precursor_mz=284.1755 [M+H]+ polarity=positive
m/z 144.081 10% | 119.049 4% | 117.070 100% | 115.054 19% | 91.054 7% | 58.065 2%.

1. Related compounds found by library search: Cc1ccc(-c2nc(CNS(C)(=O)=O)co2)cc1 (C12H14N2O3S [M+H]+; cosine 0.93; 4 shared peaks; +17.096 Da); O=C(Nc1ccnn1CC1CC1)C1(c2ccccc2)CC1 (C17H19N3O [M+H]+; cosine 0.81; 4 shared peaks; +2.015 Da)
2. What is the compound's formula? C17H21N3O
3. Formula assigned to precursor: C17H22N3O+
4. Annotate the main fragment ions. 144.081 C10H10N+; 91.054 C7H7+
5. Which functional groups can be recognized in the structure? secondary amine, tertiary amine, benzene ring, pyrrolidine
6. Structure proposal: o1cc(CN2CC3CNCC3C2)nc1-c1ccc(C)cc1
7. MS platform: Orbitrap ID-X
8. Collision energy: 60% (normalized)
